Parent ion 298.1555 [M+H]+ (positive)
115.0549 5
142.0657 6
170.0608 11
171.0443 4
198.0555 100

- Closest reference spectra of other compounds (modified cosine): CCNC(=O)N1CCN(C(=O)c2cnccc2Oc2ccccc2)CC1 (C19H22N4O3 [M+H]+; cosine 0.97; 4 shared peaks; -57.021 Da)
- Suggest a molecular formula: C17H19N3O2
- Which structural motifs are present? amide, primary amine, benzene ring, pyridine, piperidine
- Structure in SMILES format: NC1CCN(C(=O)c2ccccc2Oc2cccnc2)CC1
- Instrument: Bruker timsTOF Pro 2
- Which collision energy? 40 eV
- Collision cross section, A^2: 171.1
